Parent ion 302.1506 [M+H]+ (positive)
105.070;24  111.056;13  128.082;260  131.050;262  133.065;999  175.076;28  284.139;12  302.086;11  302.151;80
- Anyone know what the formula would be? C16H19N3O3
- Identified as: 2-(3,4-dihydro-2H-1-benzopyran-4-yl)-N-[1-(3-methyl-1,2,4-oxadiazol-5-yl)ethyl]acetamide
- SMILES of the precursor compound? Cc1noc(C(C)NC(=O)CC2CCOc3ccccc32)n1
- MS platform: Bruker timsTOF Pro 2
- Energy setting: 20 eV
- Collision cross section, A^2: 162.8
